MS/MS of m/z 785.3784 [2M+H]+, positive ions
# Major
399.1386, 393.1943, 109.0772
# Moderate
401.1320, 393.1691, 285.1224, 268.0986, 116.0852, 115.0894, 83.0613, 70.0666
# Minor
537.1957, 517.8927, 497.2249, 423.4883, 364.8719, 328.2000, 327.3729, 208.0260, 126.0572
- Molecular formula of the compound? C22H24N4O3
- What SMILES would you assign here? CC(NC(=O)C1CCCN1C(=O)c1ccc2ccccc2c1O)c1cnn(C)c1
- Name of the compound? 1-(1-hydroxynaphthalene-2-carbonyl)-N-[1-(1-methyl-1H-pyrazol-4-yl)ethyl]pyrrolidine-2-carboxamide
- Which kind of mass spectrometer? Bruker timsTOF Pro 2
- Collision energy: 20/40/60 eV combined
- Collision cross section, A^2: 259.1
